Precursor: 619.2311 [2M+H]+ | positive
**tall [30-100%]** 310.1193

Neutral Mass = 309.1113
Formula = C17H15N3O3
Instrument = Bruker timsTOF Pro 2
Collision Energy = 20 eV
Ccs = 251.7
